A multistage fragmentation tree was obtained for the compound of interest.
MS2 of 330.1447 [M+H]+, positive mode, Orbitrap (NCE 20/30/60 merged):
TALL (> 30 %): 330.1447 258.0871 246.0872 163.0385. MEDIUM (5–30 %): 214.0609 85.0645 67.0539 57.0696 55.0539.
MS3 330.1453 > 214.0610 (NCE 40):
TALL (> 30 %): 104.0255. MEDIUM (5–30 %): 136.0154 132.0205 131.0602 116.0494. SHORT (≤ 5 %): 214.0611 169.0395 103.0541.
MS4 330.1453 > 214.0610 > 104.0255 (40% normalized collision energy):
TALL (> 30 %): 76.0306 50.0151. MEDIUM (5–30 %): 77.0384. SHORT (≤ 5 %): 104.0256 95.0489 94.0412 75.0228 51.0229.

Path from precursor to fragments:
C17H20N3O4+ -(C6H12O2)-> C11H8N3O2+ -(C4H4N3O)-> C7H4O+
- Assigned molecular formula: C17H19N3O4
- Enter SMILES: COC(=O)c1ccc(C(=O)Nc2cnn(C3CCOCC3)c2)cc1
